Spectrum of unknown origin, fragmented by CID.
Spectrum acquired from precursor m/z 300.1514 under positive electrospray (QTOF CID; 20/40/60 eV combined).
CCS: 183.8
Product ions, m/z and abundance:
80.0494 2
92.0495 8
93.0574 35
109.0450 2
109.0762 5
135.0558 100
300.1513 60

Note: [M+H]+ assumed; M = 300.1514 - 1.0073 = 299.1441 Da.
25 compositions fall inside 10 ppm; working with C17H18FN3O (+2.5 ppm; RDBE 10).
Going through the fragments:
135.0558 C7H7N2O+, loss of C10H12FN
109.0762 C6H9N2+, loss of C11H10FNO
93.0574 C6H7N+, loss of C11H12FN2O
92.0495 C6H6N+, loss of C11H13FN2O
Which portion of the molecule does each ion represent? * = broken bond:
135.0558 *C(=O)NCc1cccnc1
109.0762 *NCc1cccnc1
93.0574 *Cc1cccnc1
92.0495 *Cc1cccnc1
Solution: 1-[(pyridin-3-yl)methyl]-3-[(1r,3r)-3-(3-fluorophenyl)cyclobutyl]urea (C17H18FN3O), SMILES c1ccc(CNC(=O)NC2CC(c3cccc(F)c3)C2)cn1.
